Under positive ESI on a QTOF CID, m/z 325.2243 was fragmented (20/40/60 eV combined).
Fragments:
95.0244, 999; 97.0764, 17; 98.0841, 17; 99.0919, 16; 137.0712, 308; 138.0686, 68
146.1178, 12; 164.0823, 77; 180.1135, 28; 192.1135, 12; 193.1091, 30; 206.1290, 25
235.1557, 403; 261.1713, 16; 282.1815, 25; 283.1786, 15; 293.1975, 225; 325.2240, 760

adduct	[M+H]+
neutral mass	324.2161
candidate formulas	C16H28N4O3 (+2.7 ppm), C14H30F2N4S (+3.4 ppm), C21H28N2O (-9.7 ppm); 16 CHNOPSFCl formulas within 10 ppm
formula	C16H28N4O3
fragments	293.1975 C15H25N4O2+, 235.1557 C12H19N4O+, 164.0823 C8H10N3O+, 137.0712 C7H9N2O+, 95.0244 C4H3N2O+
smiles	COCC(COC)N1CCN(C(=O)c2ccnn2C(C)C)CC1
